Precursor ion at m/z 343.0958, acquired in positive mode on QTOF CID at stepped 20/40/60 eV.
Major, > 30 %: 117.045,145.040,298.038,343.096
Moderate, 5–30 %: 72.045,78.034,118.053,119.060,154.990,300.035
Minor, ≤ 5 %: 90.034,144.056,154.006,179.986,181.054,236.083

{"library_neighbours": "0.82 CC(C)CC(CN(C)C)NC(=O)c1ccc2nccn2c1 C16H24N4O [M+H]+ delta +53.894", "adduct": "[M+H]+", "candidate_formulas": "C17H15ClN4O2 (+0.5 ppm), C15H14N6O2S (-4.0 ppm), C23H10N4 (-5.9 ppm), C10H18N2O11 (-7.4 ppm); 103 CHNOPSFCl formulas within 10 ppm", "formula": "C17H15ClN4O2", "fragments": "298.038 C15H9ClN3O2+; 145.040 C8H5N2O+; 119.060 C7H7N2+; 118.053 C7H6N2+; 117.045 C7H5N2+; 90.034 C6H4N+; 72.045 C3H6NO+", "smiles": "c1(C(=O)N(C)C)ccc(NC(=O)c2ccc3nccn3c2)cc1Cl", "name": "N-[3-chloro-4-(dimethylcarbamoyl)phenyl]imidazo[1,2-a]pyridine-6-carboxamide"}
